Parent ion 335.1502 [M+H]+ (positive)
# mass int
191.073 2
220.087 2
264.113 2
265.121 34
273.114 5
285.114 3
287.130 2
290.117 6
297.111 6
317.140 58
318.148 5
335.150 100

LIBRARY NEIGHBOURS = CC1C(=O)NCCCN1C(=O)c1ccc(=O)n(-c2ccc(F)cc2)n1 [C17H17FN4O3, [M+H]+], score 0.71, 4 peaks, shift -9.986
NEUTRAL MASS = 334.1430
FORMULA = C19H18N4O2
FRAGMENTS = 318.148 C19H18N4O+, 317.140 C19H17N4O+, 273.114 C17H13N4+
CLASS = Benzenoids > Indanes
SMILES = c12cc(-c3cn(CCO)nc3-c3ccncc3)ccc1C(=NO)CC2
INSTRUMENT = Orbitrap ID-X, MSn scans merged into one pseudo-MS2
COLLISION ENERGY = NCE 20/40/45/60 merged
